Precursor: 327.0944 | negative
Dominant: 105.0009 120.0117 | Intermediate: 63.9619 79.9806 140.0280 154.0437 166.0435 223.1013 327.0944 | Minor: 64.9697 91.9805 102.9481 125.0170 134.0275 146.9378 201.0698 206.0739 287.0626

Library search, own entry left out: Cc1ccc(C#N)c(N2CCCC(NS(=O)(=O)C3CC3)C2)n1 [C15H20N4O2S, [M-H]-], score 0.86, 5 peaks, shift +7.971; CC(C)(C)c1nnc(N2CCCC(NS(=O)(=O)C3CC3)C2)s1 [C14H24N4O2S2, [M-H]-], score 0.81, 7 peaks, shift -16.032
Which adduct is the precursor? [M-H]-
Which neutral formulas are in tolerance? C13H23ClFO4P (+3.1 ppm), C13H20N4O2S2 (-3.3 ppm), C13H17F5N2S (-4.8 ppm); 40 CHNOPSFCl formulas within 5 ppm
Proposed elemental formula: C13H20N4O2S2
Which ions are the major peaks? 223.1013 C10H15N4S-; 166.0435 C7H8N3S-; 154.0437 C6H8N3S-; 140.0280 C5H6N3S-; 120.0117 C3H6NO2S-; 105.0009 C3H5O2S-; 79.9806 H2NO2S-; 63.9619 O2S-
Count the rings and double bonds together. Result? 6
Which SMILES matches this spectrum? N1(c2ccnc(SC)n2)CCCC(NS(=O)(=O)C2CC2)C1
MS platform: Orbitrap ID-X
Energy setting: 45% (normalized)
